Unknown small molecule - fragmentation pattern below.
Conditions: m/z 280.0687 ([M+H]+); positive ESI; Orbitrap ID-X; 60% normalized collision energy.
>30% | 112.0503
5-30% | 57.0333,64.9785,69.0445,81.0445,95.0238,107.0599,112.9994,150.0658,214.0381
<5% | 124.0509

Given [M+H]+, one obtains M = 280.0687 - 1.0073 = 279.0614 Da.
Q: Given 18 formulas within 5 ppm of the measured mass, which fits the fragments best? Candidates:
C10H15ClFN3OS +2.1 ppm, 89%
C8H14N3O6P -2.1 ppm, 100%
C9H15FN3O2PS +2.7 ppm, 89%
C9H14ClN3O5 -2.8 ppm, 90%
C8H11F2N5O2S +4.6 ppm, 88%
Formula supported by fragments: C8H14N3O6P, -2.1 ppm, RDBE 4.
So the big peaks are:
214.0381 C7H9N3O3P+, loss of CH6O3
150.0658 C7H8N3O+, loss of CH7O5P
112.9994 CH6O4P+, loss of C7H9N3O2
112.0503 C4H6N3O+, loss of C4H9O5P
95.0238 C4H3N2O+, loss of C4H12NO5P
81.0445 C4H5N2+, loss of C4H10NO6P
69.0445 C3H5N2+, loss of C5H10NO6P
64.9785 H2O2P+, loss of C8H13N3O4
57.0333 C3H5O+, loss of C5H10N3O5P
Possible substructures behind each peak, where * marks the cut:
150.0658 *CC(*)Cn1ccc(N)nc1=O
112.9994 *OCP(=O)(O)O
112.0503 *n1ccc(N)nc1=O
95.0238 *c1ccn(*)c(=O)n1
Compound: Cidofovir. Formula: C8H14N3O6P. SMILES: Nc1ccn(CC(CO)OCP(=O)(O)O)c(=O)n1.
